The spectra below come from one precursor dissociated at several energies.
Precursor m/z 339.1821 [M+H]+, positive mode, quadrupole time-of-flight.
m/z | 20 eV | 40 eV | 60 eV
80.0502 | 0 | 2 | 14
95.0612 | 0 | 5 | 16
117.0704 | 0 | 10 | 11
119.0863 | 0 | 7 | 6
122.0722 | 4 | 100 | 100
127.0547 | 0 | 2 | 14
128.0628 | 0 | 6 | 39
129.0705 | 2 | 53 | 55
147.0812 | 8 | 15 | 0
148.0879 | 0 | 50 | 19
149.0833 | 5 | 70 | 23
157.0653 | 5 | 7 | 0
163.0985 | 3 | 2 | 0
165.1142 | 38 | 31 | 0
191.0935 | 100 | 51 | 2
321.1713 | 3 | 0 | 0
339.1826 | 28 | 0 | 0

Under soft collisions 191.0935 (C9H11N4O+) leads; under hard collisions 122.0722 (C6H8N3+) leads.
1. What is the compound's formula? C19H22N4O2
2. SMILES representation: O=C(N1CCN(c2ncccn2)CC1)C1(O)CCc2ccccc2C1
3. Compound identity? 2-[4-(pyrimidin-2-yl)piperazine-1-carbonyl]-1,2,3,4-tetrahydronaphthalen-2-ol
